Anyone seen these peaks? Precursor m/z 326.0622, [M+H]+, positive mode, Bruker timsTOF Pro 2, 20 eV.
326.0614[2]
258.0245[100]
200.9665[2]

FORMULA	C12H16BrN5O
PRECURSOR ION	C12H17BrN5O+
FRAGMENTS	258.0245 C9H13BrN3O+
SMILES	CCn1cc(Br)c(C(=O)N(C)CCn2cccn2)n1
